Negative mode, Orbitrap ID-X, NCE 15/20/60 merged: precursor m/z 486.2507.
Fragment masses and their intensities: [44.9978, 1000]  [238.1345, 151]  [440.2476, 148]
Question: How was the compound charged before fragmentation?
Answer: [M+HCOO]-
Question: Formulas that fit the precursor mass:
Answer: C19H35N7O3S (+0.7 ppm), C27H31N5O (-0.8 ppm), C17H37F2N7S2 (+1.1 ppm), C15H34F2N9O2P (-3.7 ppm), C26H36ClN3O (-5.0 ppm); 33 CHNOPSFCl formulas within 5 ppm
Question: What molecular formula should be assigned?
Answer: C27H31N5O
Question: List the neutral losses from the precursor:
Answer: CH2O2 (formic acid from the adduct) to 440.2476
Question: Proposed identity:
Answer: 2-(3-PHENYLPIPERAZIN-1-YL)-N-[2-(1,2,3,4-TETRAHYDROISOQUINOLIN-2-YL)ETHYL]PYRIDINE-4-CARBOXAMIDE
Question: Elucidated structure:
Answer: O=C(NCCN1CCc2ccccc2C1)c1ccnc(N2CCNC(c3ccccc3)C2)c1
